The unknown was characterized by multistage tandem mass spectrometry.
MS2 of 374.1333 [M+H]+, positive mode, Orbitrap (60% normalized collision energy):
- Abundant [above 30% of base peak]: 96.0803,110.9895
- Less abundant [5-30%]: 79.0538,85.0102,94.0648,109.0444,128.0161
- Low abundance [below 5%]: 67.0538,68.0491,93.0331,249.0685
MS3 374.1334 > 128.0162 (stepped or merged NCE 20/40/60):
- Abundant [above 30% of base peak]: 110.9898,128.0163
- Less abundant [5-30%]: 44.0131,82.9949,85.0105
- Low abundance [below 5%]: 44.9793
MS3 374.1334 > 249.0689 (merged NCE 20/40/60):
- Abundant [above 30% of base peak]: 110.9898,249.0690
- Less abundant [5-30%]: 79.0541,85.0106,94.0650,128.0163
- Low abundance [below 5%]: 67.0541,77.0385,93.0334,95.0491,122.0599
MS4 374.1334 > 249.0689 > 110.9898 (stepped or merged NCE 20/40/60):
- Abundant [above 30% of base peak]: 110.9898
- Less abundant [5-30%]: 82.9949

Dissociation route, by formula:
C19H21FN3O2S+ -(C14H15FN2O)-> C5H6NOS+
C19H21FN3O2S+ -(C7H8FN)-> C12H13N2O2S+ -(C7H10N2O)-> C5H3OS+
1. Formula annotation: C19H20FN3O2S
2. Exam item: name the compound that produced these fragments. N-[(3-FLUOROPHENYL)METHYL]-6-(THIOPHENE-2-AMIDO)-2-AZABICYCLO[2.2.1]HEPTANE-2-CARBOXAMIDE
3. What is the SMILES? O=C(NC1CC2CC1N(C(=O)NCc1cccc(F)c1)C2)c1cccs1
